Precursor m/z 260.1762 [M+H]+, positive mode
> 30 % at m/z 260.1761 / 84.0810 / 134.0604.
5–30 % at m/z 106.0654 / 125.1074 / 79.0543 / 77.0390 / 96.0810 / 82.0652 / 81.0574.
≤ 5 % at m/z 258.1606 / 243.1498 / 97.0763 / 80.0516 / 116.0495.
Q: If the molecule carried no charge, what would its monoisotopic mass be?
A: 259.1685
Q: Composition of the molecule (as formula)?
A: C15H21N3O
Q: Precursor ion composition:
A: C15H22N3O+
Q: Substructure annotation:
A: amide, tertiary amine, benzene ring, piperazine, pyrrolidine
Q: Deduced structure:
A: NC(=O)c1cccc(CN2CCN3CCCC3C2)c1
Q: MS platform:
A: Bruker timsTOF Pro 2
Q: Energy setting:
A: 20/40/60 eV combined
Q: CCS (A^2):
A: 162.8
